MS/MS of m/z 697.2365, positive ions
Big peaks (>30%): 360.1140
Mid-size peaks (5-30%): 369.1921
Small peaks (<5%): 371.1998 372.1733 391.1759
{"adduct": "[2M+Na]+", "neutral_mass": "337.1238", "formula": "C16H17F2N3O3", "instrument": "Bruker timsTOF Pro 2", "collision_energy": "20 eV", "ccs": "250.6"}
